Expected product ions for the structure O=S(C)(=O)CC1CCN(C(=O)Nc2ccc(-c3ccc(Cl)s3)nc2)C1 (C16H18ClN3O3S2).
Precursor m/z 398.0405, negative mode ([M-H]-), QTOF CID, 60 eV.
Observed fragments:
198.9962=100, 78.9829=36, 173.0180=14 "C9H5N2S-"
CCS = 206.3
